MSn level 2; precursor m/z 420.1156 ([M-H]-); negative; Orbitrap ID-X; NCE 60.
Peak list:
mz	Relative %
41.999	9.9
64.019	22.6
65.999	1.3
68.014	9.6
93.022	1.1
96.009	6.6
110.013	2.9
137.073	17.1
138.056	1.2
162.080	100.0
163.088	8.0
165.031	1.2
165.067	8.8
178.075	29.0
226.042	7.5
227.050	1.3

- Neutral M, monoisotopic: 421.1227
- m/z 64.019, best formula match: C4H2N-
- Provide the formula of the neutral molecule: C20H24ClN3O3S
- Can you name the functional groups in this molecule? amide; sulfonamide; benzene ring; pyrrolidine; aryl chloride
- Inferred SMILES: O=C(c1cc(S(=O)(=O)N2CCCC2Cc2ccccc2Cl)c[nH]1)N1CCCC1
